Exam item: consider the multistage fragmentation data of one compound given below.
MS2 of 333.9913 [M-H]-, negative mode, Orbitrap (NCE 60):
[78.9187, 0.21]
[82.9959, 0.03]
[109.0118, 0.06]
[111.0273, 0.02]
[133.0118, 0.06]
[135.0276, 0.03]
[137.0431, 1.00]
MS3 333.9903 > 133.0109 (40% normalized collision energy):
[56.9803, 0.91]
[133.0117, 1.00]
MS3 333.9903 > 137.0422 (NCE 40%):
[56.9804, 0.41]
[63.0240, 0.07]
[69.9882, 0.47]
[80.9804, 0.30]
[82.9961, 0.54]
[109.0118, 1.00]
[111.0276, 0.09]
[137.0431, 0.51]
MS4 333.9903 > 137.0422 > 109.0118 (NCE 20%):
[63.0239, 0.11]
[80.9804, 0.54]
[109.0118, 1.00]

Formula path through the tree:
C15H13BrNOS- -(C7H8BrNO)-> C8H5S-
C15H13BrNOS- -(C7H4BrNO)-> C8H9S- -(C2H4)-> C6H5S-
formula: C15H14BrNOS
smiles: O=C(Nc1ccc(Br)cc1)c1cc2c(s1)CCCC2
